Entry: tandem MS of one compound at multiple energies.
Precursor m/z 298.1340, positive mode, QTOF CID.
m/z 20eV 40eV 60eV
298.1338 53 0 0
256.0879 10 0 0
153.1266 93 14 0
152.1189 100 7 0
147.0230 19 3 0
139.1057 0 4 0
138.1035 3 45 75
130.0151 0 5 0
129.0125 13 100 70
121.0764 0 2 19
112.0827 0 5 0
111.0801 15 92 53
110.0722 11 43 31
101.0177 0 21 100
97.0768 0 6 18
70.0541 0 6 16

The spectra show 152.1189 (C8H14N3+) as the strongest signal at low energy, with 101.0177 (C3H5N2S+) taking its place at high energy.
Which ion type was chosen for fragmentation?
[M+H]+
Which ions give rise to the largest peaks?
256.0879 C9H14N5O2S+; 152.1189 C8H14N3+; 138.1035 C7H12N3+; 129.0125 C4H5N2OS+; 121.0764 C7H9N2+; 110.0722 C5H8N3+; 101.0177 C3H5N2S+; 97.0768 C5H9N2+
Neutral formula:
C12H19N5O2S
Give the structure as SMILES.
O=S(=O)(Nc1c(C)nn(C(C)C)c1C)c1cn(C)cn1
